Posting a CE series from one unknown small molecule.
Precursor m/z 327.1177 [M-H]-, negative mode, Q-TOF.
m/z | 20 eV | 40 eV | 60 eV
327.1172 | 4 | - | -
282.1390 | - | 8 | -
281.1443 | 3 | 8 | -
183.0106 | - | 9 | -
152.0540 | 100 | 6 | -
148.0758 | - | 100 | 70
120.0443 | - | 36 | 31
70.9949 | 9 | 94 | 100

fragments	152.0540 C8H10NS-, 148.0758 C9H10NO-, 120.0443 C7H6NO-
formula	C18H20N2O2S
smiles	c1(CC2CC2)nc(C)c(C(=O)N2CCCc3cccc(O)c32)s1
